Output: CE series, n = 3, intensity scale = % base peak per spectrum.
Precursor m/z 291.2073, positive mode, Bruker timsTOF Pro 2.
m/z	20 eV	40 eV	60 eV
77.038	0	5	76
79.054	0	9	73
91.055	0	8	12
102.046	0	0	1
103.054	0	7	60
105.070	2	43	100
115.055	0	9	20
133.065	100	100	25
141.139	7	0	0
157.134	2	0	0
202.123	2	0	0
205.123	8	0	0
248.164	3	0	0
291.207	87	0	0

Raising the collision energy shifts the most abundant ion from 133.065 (C9H9O+) to 105.070 (C8H9+).
1. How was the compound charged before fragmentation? [M+H]+
2. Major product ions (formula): 133.065 C9H9O+, 115.055 C9H7+, 105.070 C8H9+, 103.054 C8H7+, 91.055 C7H7+, 79.054 C6H7+, 77.038 C6H5+
3. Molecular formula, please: C17H26N2O2
4. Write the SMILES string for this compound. CCc1ccccc1C(=O)N1CCN(C(CC)CO)CC1
